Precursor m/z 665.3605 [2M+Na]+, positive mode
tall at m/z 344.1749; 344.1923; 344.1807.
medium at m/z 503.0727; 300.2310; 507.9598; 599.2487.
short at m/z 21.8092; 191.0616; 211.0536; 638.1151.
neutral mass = 321.1853
formula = C17H24FN3O2
fragments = 344.1749 C17H24FN3NaO2+
rdbe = 7
name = 1-[(3-fluoro-4-methoxyphenyl)methyl]-4-(pyrrolidine-2-carbonyl)piperazine
smiles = COc1ccc(CN2CCN(C(=O)C3CCCN3)CC2)cc1F
instrument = Bruker timsTOF Pro 2
collision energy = 20 eV
ccs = 267.4
